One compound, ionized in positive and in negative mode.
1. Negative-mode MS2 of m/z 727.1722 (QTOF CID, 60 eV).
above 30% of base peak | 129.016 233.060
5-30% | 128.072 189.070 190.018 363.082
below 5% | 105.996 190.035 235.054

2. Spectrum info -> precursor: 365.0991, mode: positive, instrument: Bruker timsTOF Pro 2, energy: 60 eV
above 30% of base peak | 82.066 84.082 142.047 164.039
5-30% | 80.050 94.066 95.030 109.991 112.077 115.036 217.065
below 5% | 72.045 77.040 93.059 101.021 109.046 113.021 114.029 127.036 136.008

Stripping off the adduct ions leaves 364.0897 from 727.1722 as [2M-H]-; 364.0918 from 365.0991 as [M+H]+.
formula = C14H18F2N2O5S
fragments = from the [2M-H]- precursor, 233.060 C8H13N2O4S-, 190.018 C6H8NO4S-, 189.070 C7H13N2O2S-, 129.016 C6H3F2O-, 128.072 C6H10NO2-
smiles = O=C(O)C1CCN(S(=O)(=O)NCCOc2ccc(F)cc2F)CC1
